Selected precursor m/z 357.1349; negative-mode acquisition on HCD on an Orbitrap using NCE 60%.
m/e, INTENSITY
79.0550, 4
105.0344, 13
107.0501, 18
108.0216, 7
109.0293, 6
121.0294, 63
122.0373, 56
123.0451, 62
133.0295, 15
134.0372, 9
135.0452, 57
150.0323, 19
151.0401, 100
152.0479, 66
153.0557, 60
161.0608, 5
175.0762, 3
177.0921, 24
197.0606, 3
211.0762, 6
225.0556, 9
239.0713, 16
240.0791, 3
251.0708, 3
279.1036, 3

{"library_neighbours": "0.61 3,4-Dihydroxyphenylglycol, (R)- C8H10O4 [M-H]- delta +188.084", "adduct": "[M-H]-", "candidate_formulas": "C20H22O6 (+1.5 ppm), C21H18N4O2 (-2.2 ppm), C16H26F4S2 (+2.7 ppm), C15H24Cl2N6 (-5.0 ppm); 40 CHNOPSFCl formulas within 5 ppm", "formula": "C20H22O6", "class": "Benzenoids > Benzene and substituted derivatives > Diphenylethers", "np_class": "Polyketides > Diphenyl ethers (DPEs) > Fungal DPEs", "smiles": "CC(C)=CCc1ccc(Oc2c(O)cc(C)cc2CO)c(C(=O)O)c1O", "name": "2-Hydroxy-6-[2-hydroxy-6-(hydroxymethyl)-4-methyl-phenoxy]-3-(3-methylbut-2-enyl)benzoic acid"}
